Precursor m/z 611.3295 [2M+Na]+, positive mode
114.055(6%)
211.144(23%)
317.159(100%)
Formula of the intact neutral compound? C14H22N4O3
Product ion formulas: 317.159 C14H22N4NaO3+, 211.144 C11H19N2O2+, 114.055 C5H8NO2+
Structure, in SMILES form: Cc1nc(C2CCCCCN2C(=O)N2CCOCC2)no1
Instrument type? Bruker timsTOF Pro 2
Which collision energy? 40 eV
CCS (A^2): 244.4
